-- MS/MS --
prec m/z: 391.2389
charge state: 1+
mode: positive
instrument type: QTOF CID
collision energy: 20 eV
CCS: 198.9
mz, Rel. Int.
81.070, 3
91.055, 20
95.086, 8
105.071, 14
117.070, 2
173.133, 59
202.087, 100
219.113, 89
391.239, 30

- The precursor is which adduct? [M+H]+
- What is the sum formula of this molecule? C25H30N2O2
- So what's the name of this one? N-[cyclohexyl(phenyl)methyl]-3-[(2-oxopyrrolidin-1-yl)methyl]benzamide
- Assigned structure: O=C(NC(c1ccccc1)C1CCCCC1)c1cccc(CN2CCCC2=O)c1
